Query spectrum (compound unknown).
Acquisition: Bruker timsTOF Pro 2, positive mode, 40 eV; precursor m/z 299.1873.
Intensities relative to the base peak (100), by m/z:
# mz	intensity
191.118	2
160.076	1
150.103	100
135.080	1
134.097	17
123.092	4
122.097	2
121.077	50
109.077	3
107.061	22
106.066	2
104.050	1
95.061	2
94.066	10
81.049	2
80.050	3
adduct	[M+H]+
formula	C17H22N4O
smiles	CCN(C(=O)CN1Cc2c[nH]nc2C(C)C1)c1ccccc1
